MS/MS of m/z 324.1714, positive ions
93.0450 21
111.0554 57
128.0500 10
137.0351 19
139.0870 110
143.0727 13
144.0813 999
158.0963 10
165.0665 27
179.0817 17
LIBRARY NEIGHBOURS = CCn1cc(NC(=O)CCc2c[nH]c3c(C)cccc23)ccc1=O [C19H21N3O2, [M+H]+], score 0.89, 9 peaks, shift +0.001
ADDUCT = [M+H]+
CANDIDATE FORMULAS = C12H21N9S (+0.2 ppm), C19H21N3O2 (+2.3 ppm), C13H23F2N3O4 (-4.8 ppm), C14H21F4N3O (+6.3 ppm); 28 CHNOPSFCl formulas within 10 ppm
FORMULA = C19H21N3O2
FRAGMENTS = 144.0813 C10H10N+; 139.0870 C7H11N2O+; 111.0554 C5H7N2O+
GROUPS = amide, benzene ring, pyridine, indole
SMILES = O=C(CCc1cn(C)c2ccccc12)Nc1ccc(=O)n(CC)c1
INSTRUMENT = Bruker timsTOF Pro 2
COLLISION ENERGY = 40 eV
CCS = 175.1
